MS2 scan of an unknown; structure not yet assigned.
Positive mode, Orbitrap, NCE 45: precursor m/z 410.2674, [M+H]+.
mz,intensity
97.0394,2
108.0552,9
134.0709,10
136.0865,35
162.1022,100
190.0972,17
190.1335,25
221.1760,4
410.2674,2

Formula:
C22H31N7O
Groups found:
amide; piperidine; pyrimidine
Q: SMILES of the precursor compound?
Cc1cc(N2CCC(N(C)C(=O)C3CCCN(c4ncccn4)C3)CC2)nc(C)n1
